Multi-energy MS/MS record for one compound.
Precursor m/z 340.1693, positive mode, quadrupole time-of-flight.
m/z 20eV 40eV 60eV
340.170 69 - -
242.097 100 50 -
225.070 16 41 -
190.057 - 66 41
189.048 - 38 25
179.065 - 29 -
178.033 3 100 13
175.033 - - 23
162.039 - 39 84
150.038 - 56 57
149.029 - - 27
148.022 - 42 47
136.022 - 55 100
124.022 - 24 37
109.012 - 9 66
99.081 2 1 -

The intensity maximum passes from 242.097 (C10H16N3O2S+) at low energy to 136.022 (C7H6NS+) at high energy.
adduct	[M+H]+
fragments	242.097 C10H16N3O2S+, 225.070 C10H13N2O2S+, 179.065 C9H11N2S+, 178.033 C9H8NOS+, 175.033 C9H7N2S+, 162.039 C9H8NS+, 150.038 C8H8NS+, 148.022 C8H6NS+
formula	C16H25N3O3S
smiles	CCC(CC)C(=O)N1CCN(c2ccccc2S(N)(=O)=O)CC1
